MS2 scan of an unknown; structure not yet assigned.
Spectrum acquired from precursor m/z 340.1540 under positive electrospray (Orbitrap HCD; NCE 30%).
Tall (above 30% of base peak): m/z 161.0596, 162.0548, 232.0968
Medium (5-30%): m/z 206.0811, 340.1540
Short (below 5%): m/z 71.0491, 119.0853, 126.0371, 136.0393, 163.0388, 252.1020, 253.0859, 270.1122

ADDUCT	[M+H]+
FORMULA	C20H21NO4
SMILES	CCCC(=O)Nc1ccc2c(c1)C(=O)CC(c1ccc(OC)cc1)O2
